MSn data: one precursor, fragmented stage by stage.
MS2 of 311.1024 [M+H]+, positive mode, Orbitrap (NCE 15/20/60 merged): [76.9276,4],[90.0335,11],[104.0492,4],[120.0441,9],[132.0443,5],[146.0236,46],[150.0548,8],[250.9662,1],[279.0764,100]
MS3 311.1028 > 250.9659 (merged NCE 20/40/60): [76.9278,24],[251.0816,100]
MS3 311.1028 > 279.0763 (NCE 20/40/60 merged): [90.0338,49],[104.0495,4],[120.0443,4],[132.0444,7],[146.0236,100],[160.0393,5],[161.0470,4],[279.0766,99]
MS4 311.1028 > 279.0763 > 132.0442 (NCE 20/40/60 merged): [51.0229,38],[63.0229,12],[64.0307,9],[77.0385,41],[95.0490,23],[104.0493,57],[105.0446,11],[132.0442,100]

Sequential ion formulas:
C17H15N2O4+ -(CH4O)-> C16H11N2O3+ -(C8H5NO2)-> C8H6NO+
1. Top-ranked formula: C17H14N2O4
2. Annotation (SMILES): COC(=O)c1ccccc1NC(=O)Cc1noc2ccccc12
